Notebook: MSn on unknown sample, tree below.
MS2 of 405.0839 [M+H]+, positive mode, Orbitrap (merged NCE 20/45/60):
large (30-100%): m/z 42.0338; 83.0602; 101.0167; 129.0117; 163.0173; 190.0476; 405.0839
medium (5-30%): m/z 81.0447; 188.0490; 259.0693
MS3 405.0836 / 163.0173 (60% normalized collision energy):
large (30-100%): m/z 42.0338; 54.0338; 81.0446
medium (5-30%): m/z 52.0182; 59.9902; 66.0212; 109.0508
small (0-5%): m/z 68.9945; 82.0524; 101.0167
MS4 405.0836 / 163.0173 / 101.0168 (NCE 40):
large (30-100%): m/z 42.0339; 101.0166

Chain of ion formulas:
C15H16F3N4O4S+, minus C11H9F3N2O gives C4H7N2O3S+, minus CH2O3 gives C3H5N2S+
Molecular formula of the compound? C15H15F3N4O4S. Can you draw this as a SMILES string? Cn1cnc(S(=O)(=O)NC2CCN(c3cccc(OC(F)(F)F)c3)C2=O)c1.
